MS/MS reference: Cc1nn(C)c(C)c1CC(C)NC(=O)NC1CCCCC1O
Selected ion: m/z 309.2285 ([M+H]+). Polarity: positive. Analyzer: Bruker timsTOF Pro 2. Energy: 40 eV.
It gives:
81.0699:5% 98.0970:8% 109.0770:4% 123.0923:12% 151.1237:100% 168.1507:4% 194.1294:13%
Collision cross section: 171.2
